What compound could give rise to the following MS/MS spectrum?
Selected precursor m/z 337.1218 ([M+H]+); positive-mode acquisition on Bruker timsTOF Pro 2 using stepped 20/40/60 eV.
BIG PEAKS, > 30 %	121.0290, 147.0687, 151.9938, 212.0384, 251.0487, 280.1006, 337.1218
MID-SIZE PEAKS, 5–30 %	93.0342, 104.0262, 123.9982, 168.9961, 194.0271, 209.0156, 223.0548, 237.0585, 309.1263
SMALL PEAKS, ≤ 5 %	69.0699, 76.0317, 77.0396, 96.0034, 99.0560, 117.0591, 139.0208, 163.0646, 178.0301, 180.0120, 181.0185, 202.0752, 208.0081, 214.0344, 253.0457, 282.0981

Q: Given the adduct [M+H]+, what is the neutral mass? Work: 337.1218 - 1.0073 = 336.1145 Da.
Taking C16H20N2O4S from the 75 candidates at 10 ppm (+0.4 ppm error, RDBE 8).
Product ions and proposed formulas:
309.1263 C15H21N2O3S+, loss of carbon monoxide (CO)
280.1006 C14H18NO3S+, loss of C2H3NO
251.0487 C11H11N2O3S+, loss of C5H10O
237.0585 C12H13O3S+, loss of C4H8N2O
212.0384 C9H10NO3S+, loss of C7H11NO
168.9961 C7H5O3S+, loss of C9H16N2O
151.9938 C7H4O2S+, loss of C9H17N2O2
147.0687 C9H9NO+, loss of C7H12NO3S
104.0262 C7H4O+, loss of C9H17N2O3S
Interpreted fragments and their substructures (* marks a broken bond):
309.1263 *CN(CCN*)C(=O)c1ccc(S(=O)(=O)C2CCCC2)cc1
237.0585 *C(=O)c1ccc(S(=O)(=O)C2CCCC2)cc1
168.9961 *C(=O)c1ccc(S(*)(=O)=O)cc1
104.0262 *C(=O)c1ccc(*)cc1
Compound: O=C1CN(C(=O)c2ccc(S(=O)(=O)C3CCCC3)cc2)CCN1; Formula: C16H20N2O4S
